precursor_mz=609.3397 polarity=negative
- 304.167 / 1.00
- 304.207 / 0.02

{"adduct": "[2M-H]-", "neutral_mass": "305.1739", "formula": "C16H23N3O3", "instrument": "Bruker timsTOF Pro 2", "collision_energy": "20 eV", "ccs": "239.1"}
